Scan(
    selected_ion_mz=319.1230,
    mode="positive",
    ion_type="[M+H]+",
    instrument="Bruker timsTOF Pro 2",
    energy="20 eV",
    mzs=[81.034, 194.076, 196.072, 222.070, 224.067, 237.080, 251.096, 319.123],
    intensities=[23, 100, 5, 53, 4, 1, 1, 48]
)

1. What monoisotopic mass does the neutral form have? 318.1150
2. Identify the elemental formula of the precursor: C15H19N4O2S+
3. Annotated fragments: 222.070 C10H12N3OS+; 194.076 C9H12N3S+; 81.034 C5H5O+
4. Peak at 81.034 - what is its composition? C5H5O+
5. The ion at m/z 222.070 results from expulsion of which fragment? C5H7NO
6. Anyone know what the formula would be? C15H18N4O2S
7. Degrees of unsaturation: 9
8. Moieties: amide; pyrrolidine; furan
9. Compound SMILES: O=C(NCc1ccco1)C1CCCN1c1nnc(C2CC2)s1
10. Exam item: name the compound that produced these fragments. 1-(5-cyclopropyl-1,3,4-thiadiazol-2-yl)-N-[(furan-2-yl)methyl]pyrrolidine-2-carboxamide
